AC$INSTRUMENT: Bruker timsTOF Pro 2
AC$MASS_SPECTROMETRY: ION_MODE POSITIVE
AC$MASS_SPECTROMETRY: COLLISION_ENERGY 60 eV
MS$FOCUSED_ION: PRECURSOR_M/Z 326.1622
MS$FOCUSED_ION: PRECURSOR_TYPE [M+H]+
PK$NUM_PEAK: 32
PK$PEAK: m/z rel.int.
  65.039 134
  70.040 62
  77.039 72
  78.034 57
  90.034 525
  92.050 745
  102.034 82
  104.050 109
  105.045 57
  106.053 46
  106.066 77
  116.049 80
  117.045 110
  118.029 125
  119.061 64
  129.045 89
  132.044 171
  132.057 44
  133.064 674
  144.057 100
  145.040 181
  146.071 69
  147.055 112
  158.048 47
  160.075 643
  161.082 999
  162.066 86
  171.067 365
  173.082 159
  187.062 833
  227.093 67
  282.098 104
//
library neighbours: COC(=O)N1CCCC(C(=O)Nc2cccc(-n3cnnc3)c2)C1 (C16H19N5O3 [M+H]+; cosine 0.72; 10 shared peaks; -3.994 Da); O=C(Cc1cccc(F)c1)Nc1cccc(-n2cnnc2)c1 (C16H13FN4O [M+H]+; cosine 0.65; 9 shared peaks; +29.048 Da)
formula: C17H19N5O2
fragments: 187.062 C9H7N4O+; 171.067 C9H7N4+; 161.082 C8H9N4+; 145.040 C8H5N2O+; 132.044 C8H6NO+; 118.029 C7H4NO+; 92.050 C6H6N+; 90.034 C6H4N+
smiles: c1c(NC(=O)c2cc(C(CC)CC)no2)cccc1-n1cnnc1
